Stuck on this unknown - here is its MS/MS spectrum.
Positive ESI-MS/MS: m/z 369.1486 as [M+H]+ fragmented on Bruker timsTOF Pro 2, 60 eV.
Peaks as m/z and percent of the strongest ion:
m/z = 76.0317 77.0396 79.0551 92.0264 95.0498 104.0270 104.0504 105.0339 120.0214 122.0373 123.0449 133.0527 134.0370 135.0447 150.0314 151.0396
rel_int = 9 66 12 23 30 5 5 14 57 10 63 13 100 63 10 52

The [M+H]+ assignment implies a neutral mass of 369.1486 - 1.0073 = 368.1413 Da.
Taking C17H24N2O5S from the 98 candidates at 10 ppm (+2.0 ppm error, RDBE 7).
Top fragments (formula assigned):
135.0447 C8H7O2+, loss of C9H18N2O3S; methylenedioxybenzyl or methoxybenzoyl
134.0370 C8H6O2+, loss of C9H19N2O3S
133.0527 C8H7NO+, loss of C9H18NO4S
105.0339 C7H5O+, loss of C10H20N2O4S; benzoyl
95.0498 C6H7O+, loss of C11H18N2O4S
92.0264 C6H4O+, loss of C11H21N2O4S
79.0551 C6H7+, loss of C11H18N2O5S
77.0396 C6H5+, loss of C11H20N2O5S; phenyl
76.0317 C6H4+, loss of C11H21N2O5S
Fragment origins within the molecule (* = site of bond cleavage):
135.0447 *C(=O)c1cc(*)ccc1OC
134.0370 *C(=O)c1cc(*)ccc1OC
105.0339 *c1ccc(OC)c(*)c1
The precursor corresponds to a C17H24N2O5S species with structure C(C)N(CC)S(=O)(=O)c1ccc(OC)c(C(=O)N2C3COCC2C3)c1.
